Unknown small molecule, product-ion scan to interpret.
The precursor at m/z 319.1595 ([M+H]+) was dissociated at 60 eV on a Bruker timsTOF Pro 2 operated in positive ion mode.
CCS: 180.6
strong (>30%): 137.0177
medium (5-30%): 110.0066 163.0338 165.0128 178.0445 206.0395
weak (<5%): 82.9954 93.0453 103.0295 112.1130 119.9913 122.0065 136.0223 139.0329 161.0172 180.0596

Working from [M+H]+: M = 319.1595 - 1.0073 = 318.1522 Da.
33 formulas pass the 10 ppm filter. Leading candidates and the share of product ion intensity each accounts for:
C16H22N4OS +2.5 ppm, 100%
C15H24ClFN2O2 +3.7 ppm, 83%
C9H19FN10S +7.3 ppm, 87%
m/z 206.0395: C9H8N3OS+ (C16H22N4OS); unassigned (C9H19FN10S).
The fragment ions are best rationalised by C16H22N4OS (delta +2.5 ppm, RDBE 8).
Here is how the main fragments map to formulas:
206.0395 C9H8N3OS+, loss of C7H15N
178.0445 C8H8N3S+, loss of C8H15NO
163.0338 C8H7N2S+, loss of C8H16N2O
161.0172 C8H5N2S+, loss of C8H18N2O
Annotation: Cc1nc(N)c2c(C)c(C(=O)N3CC(C)CC(C)C3)sc2n1, C16H22N4OS
